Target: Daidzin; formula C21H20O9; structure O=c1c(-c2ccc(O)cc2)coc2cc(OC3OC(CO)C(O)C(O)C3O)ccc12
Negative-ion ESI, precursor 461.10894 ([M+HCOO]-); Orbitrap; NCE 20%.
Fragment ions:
[
415.10199,59 C21H19O9-
253.04973,100 C15H9O4-
131.07118,5 C6H11O3-
44.99791,9 CHO2-
]
